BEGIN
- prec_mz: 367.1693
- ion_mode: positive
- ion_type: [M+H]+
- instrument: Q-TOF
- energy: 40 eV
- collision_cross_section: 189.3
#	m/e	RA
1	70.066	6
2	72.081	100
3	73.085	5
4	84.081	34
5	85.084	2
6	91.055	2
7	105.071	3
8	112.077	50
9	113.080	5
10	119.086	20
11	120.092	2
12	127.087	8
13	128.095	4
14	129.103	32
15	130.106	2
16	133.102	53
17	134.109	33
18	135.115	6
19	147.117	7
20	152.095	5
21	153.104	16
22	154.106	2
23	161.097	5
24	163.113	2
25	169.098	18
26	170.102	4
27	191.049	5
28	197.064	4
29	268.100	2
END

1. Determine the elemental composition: C18H26N2O4S
2. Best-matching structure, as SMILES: C(C(=O)NCC(=O)N1CCCC1)S(=O)(=O)c1c(C)c(C)cc(C)c1C
